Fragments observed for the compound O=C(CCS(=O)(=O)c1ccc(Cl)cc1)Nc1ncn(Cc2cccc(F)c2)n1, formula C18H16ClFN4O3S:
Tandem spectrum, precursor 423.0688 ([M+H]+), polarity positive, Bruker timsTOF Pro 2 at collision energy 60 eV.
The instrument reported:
    x=83.029 | abundance=7.4
    x=109.045 | abundance=100.0
    x=111.000 | abundance=4.1
    x=130.972 | abundance=19.2
    x=158.967 | abundance=31.3
    x=193.089 | abundance=2.7
